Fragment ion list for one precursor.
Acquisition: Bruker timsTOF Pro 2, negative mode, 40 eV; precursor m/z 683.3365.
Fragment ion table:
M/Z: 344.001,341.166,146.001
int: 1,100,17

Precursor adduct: [2M-H]-
MolecularFormula: C15H26N4O3S
Top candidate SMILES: NS(=O)(=O)c1cnn(CCC(=O)NCCCC2CCCCC2)c1
